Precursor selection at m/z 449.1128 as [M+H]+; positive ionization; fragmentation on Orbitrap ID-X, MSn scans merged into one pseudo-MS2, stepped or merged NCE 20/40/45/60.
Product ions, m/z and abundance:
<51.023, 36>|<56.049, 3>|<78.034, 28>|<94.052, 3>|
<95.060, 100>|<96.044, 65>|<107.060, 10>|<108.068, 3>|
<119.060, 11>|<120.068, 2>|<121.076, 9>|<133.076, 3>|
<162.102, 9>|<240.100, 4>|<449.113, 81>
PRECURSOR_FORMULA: C20H25N4O2S3+
Q: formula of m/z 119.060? C7H7N2+
m/z 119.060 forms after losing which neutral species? C13H18N2O2S3
Identify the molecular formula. C20H24N4O2S3
Key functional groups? sulfonamide, pyridine, piperazine, thiophene, thiazole
Compound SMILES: CC(C)(C)c1csc(-c2csc(S(=O)(=O)N3CCN(c4ccccn4)CC3)c2)n1
So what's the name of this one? 1-{[4-(4-TERT-BUTYL-1,3-THIAZOL-2-YL)THIOPHEN-2-YL]SULFONYL}-4-(PYRIDIN-2-YL)PIPERAZINE
